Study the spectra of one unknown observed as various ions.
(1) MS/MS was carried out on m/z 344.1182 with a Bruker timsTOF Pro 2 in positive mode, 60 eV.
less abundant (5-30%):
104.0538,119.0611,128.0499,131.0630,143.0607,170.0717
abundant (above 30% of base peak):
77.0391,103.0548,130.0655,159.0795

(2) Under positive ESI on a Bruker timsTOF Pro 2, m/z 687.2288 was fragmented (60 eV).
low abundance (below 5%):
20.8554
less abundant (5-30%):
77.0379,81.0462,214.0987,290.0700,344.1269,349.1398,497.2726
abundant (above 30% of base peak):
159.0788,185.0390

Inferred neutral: 343.1109 from 344.1182 as [M+H]+, 343.1108 from 687.2288 as [2M+H]+
{"formula": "C16H17N5O2S", "fragments": "from the [M+H]+ precursor, 143.0607 C9H7N2+; 128.0499 C9H6N+; 119.0611 C7H7N2+; 77.0391 C6H5+", "name": "1-cyclobutyl-N-(3-phenyl-1H-pyrazol-5-yl)-1H-pyrazole-4-sulfonamide", "smiles": "N(c1cc(-c2ccccc2)n[nH]1)S(=O)(=O)c1cnn(C2CCC2)c1"}
